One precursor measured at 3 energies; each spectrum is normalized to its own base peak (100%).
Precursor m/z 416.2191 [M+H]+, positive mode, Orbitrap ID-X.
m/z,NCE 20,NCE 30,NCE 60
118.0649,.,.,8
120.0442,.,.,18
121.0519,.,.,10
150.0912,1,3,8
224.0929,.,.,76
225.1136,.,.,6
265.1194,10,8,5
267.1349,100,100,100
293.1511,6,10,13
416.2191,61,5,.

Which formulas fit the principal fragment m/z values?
293.1511 C16H17N6+, 267.1349 C14H15N6+, 224.0929 C12H10N5+, 120.0442 C7H6NO+
Anyone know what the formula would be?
C23H25N7O
Which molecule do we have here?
6-[4-(2-methoxyphenyl)piperazin-1-yl]-1-methyl-N-phenyl-1H-pyrazolo[3,4-d]pyrimidin-4-amine
Give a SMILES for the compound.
c1ccc(Nc2nc(N3CCN(c4ccccc4OC)CC3)nc3c2cnn3C)cc1
